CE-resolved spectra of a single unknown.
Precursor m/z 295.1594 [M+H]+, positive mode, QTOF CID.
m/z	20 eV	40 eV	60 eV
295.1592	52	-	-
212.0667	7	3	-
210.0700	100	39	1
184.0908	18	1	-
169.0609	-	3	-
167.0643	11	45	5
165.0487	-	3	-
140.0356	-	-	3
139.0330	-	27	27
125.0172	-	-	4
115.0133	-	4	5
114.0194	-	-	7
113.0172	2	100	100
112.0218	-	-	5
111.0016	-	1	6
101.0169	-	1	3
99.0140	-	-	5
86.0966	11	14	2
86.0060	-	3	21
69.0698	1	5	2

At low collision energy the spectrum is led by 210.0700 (C9H12N3OS+); at high energy, 113.0172 (C4H5N2S+) takes over.
Assign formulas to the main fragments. 210.0700 C9H12N3OS+, 184.0908 C8H14N3S+, 167.0643 C8H11N2S+, 139.0330 C6H7N2S+, 113.0172 C4H5N2S+, 86.0966 C5H12N+, 86.0060 C3H4NS+
Molecular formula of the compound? C14H22N4OS
Proper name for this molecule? 3-[(1S)-2,2-dimethylcyclopropyl]-1-[1-(1,3-thiazol-2-yl)piperidin-4-yl]urea
Can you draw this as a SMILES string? CC1(C)CC1NC(=O)NC1CCN(c2nccs2)CC1
